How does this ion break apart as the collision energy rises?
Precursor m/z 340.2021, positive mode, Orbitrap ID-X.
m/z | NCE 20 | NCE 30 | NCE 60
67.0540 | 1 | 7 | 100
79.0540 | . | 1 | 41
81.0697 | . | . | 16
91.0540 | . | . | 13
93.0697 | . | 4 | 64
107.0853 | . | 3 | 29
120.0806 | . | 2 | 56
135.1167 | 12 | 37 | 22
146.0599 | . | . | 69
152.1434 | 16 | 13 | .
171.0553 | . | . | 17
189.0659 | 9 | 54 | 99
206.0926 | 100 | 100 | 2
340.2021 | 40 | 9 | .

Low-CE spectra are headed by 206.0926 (C10H12N3O2+); high-CE spectra are headed by 67.0540 (C5H7+).
ADDUCT	[M+H]+
FRAGMENTS	206.0926 C10H12N3O2+; 189.0659 C10H9N2O2+; 171.0553 C10H7N2O+; 152.1434 C10H18N+; 146.0599 C9H8NO+; 135.1167 C10H15+; 120.0806 C8H10N+; 107.0853 C8H11+
FORMULA	C20H25N3O2
SMILES	O=C(Nc1ccc2c(c1)C(=O)NCC2)NC1CC2CC1C1CCCC21
